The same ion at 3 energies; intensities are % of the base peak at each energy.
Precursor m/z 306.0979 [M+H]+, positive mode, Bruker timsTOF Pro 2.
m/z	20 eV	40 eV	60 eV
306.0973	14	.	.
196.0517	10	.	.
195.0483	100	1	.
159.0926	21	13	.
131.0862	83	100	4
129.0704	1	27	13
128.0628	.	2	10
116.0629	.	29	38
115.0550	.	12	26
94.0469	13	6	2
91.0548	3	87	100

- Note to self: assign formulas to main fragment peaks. 129.0704 C10H9+, 94.0469 C3H6F2N+, 91.0548 C7H7+
- Assigned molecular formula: C13H17F2NO3S
- Any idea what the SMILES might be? O=S(=O)(NCC(F)(F)CO)c1ccc2c(c1)CCCC2
- Molecule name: N-(2,2-difluoro-3-hydroxypropyl)-5,6,7,8-tetrahydronaphthalene-2-sulfonamide
